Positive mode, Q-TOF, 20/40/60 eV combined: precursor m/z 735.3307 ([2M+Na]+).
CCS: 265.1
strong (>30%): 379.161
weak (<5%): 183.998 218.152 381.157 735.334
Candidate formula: C16H28N4OS2. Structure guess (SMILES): C(Sc1nnc(N(C)C)s1)(C(=O)N(C)C1CCCCC1)C(C)C.
